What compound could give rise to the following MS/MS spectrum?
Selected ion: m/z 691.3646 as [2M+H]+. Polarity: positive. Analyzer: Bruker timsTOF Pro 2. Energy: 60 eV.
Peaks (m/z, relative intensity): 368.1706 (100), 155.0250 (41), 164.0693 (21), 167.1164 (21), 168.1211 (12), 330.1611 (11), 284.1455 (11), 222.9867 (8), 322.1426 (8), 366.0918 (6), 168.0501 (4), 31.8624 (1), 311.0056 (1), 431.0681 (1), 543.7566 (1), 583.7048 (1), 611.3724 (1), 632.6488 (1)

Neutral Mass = 345.1801
Precursor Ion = C34H47N10O6+
Fragments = 167.1164 C9H15N2O+; 164.0693 C9H10NO2+
Formula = C17H23N5O3
Rdbe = 9
Groups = amide, alcohol, pyridine, piperidine
Smiles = n1nccn1CC1(O)CCCN(C(=O)c2ccc(C)nc2OCC)C1
Name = 1-(2-ethoxy-6-methylpyridine-3-carbonyl)-3-[(1H-1,2,3-triazol-1-yl)methyl]piperidin-3-ol
